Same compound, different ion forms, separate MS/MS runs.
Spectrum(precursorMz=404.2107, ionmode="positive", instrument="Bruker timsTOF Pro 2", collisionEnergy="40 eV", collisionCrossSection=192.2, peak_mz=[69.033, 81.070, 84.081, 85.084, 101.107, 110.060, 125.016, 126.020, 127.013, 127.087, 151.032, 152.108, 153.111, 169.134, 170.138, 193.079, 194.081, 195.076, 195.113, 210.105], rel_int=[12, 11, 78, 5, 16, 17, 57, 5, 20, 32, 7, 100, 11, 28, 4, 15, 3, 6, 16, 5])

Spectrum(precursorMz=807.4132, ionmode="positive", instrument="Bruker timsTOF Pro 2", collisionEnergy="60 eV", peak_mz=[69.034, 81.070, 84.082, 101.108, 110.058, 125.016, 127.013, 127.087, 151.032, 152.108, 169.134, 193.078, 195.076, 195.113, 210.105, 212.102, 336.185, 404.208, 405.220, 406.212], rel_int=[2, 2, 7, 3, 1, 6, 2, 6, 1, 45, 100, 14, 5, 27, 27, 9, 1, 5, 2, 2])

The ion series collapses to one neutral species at 403.2034 from 404.2107 as [M+H]+, 403.2030 from 807.4132 as [2M+H]+.
{"formula": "C22H30ClN3O2", "fragments": "from the [M+H]+ precursor, 169.134 C9H17N2O+; 152.108 C9H14NO+; 127.087 C6H11N2O+; 125.016 C7H6Cl+; 84.081 C5H10N+", "smiles": "C1(NC(=O)NCC2(c3cccc(Cl)c3)CCCC2)CCN(C(=O)C2CC2)CC1"}
